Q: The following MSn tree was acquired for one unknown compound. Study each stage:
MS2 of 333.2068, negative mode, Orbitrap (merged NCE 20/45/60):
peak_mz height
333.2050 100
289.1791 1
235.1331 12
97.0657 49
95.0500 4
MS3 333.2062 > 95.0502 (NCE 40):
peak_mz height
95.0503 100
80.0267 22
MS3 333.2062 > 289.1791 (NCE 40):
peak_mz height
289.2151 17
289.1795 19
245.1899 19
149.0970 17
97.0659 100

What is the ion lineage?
C20H29O4- -(C14H22O3)-> C6H7O-
C20H29O4- -(C2H4O)-> C18H25O3-
Adduct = [M-H]-
Formula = C20H30O4
Class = Alcohols and polyols
Name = challenge-153
Smiles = C12(CCC3C(C)(C(=O)O)CCCC3(C)C1=O)CC(C)(C=C)CC2O
